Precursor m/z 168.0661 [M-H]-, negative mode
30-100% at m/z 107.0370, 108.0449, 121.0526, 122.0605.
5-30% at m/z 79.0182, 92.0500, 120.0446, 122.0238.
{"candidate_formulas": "C6H13F2NS (-1.8 ppm), C8H11NO3 (-3.1 ppm)", "formula": "C8H11NO3", "np_class": "Alkaloids / Nicotinic acid alkaloids", "smiles": "Cc1ncc(CO)c(CO)c1O", "name": "pyridoxine", "reported_from": "Homo sapiens, Escherichia coli", "instrument": "Orbitrap ID-X", "collision_energy": "NCE 60%"}
